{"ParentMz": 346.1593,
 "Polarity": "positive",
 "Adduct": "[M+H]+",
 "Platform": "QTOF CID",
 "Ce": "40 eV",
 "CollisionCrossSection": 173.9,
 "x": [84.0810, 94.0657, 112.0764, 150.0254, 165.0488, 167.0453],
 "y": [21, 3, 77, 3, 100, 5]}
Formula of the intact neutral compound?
C18H23N3O2S
Q: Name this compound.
1-butanoyl-N-(3-methyl-2,3-dihydro-1,3-benzothiazol-2-ylidene)piperidine-4-carboxamide
Proposed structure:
CCCC(=O)N1CCC(C(=O)N=c2sc3ccccc3n2C)CC1
